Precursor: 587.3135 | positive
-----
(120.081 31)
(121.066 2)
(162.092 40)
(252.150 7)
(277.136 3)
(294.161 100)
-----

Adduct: [2M+H]+
Formula: C18H19N3O
Fragments: 294.161 C18H20N3O+; 252.150 C16H18N3+; 162.092 C10H12NO+; 120.081 C8H10N+
Groups: amide; secondary amine; nitrile; benzene ring
Smiles: CC(=O)Nc1ccc(CCNCc2cccc(C#N)c2)cc1
Name: N-[4-(2-{[(3-cyanophenyl)methyl]amino}ethyl)phenyl]acetamide
Instrument: Bruker timsTOF Pro 2
Collision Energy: 20/40/60 eV combined
Ccs: 231.9
